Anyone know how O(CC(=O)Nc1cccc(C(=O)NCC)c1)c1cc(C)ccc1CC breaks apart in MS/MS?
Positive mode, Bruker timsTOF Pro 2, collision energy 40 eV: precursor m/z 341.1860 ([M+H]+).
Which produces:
149.0966 [100]; 119.0860 [85]; 205.0976 [84]; 91.0546 [40]; 134.0605 [36]; 121.0652 [32]; 117.0705 [30]; 160.0397 [27]; 177.1029 [25]; 106.0654 [18]; 164.0947 [17]; 147.0808 [16]; 120.0447 [13]; 132.0450 [13]; 134.0731 [12]; 94.0655 [10]
